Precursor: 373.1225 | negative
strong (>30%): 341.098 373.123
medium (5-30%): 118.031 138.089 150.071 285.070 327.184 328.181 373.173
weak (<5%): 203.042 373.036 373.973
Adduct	[M-H]-
Formula	C19H22N2O4S
Precursor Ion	C19H21N2O4S-
Fragments	341.098 C18H17N2O3S-; 285.070 C15H13N2O2S-
Name	3-{1-[2-(2-methoxyphenyl)-1,3-thiazole-4-carbonyl]piperidin-3-yl}propanoic acid
Smiles	COc1ccccc1-c1nc(C(=O)N2CCCC(CCC(=O)O)C2)cs1
Instrument	Bruker timsTOF Pro 2
Collision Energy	stepped 20/40/60 eV
Ccs	198.6
